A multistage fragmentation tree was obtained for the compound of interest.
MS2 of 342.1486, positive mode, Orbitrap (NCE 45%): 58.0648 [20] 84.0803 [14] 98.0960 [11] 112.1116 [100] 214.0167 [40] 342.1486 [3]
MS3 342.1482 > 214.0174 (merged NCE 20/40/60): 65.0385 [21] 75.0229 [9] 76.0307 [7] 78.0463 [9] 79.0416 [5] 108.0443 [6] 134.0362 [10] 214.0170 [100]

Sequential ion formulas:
C15H24N3O4S+ -(C7H16N2)-> C8H8NO4S+
ADDUCT: [M+H]+
FORMULA: C15H23N3O4S
SMILES: CCN1CCCC1CNC(=O)c1cc(S(N)(=O)=O)ccc1OC
NAME: Levosulpiride
